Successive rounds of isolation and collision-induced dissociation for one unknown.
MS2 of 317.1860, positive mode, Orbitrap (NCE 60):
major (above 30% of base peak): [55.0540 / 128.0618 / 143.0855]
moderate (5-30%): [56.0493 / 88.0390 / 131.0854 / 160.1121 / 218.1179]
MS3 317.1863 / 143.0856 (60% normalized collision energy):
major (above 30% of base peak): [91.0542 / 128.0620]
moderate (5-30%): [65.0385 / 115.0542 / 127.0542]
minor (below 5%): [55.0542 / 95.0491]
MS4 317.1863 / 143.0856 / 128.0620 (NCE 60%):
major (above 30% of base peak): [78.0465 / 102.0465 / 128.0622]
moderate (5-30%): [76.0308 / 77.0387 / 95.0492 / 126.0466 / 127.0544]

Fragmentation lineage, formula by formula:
C18H25N2O3+, minus C7H14N2O3 gives C11H11+, minus CH3 gives C10H8+
In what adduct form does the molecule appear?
[M+H]+
Suggest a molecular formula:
C18H24N2O3
Output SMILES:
NC(=O)C1(c2ccccc2)CCN(C(=O)COCC2CC2)CC1
